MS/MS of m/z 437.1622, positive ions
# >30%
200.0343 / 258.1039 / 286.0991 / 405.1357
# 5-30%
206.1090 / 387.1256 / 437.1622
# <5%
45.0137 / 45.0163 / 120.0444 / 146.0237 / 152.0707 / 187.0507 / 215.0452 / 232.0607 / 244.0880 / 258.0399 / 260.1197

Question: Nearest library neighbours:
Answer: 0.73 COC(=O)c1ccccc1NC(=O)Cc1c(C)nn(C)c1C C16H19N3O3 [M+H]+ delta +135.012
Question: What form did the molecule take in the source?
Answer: [M+H]+
Question: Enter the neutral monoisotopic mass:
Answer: 436.1547
Question: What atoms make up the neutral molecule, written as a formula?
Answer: C23H21FN4O4
Question: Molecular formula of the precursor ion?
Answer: C23H22FN4O4+
Question: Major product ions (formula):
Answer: 405.1357 C22H18FN4O3+; 387.1256 C22H16FN4O2+; 286.0991 C15H13FN3O2+; 258.1039 C14H13FN3O+; 232.0607 C12H10NO4+; 206.1090 C11H13FN3+; 200.0343 C11H6NO3+; 120.0444 C7H6NO+
Question: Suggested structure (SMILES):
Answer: n12nc(-c3ccc(F)cc3)c(CC)c1NC(=O)C2CC(=O)Nc1ccccc1C(=O)OC
Question: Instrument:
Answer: Orbitrap ID-X
Question: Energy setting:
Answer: NCE 30%
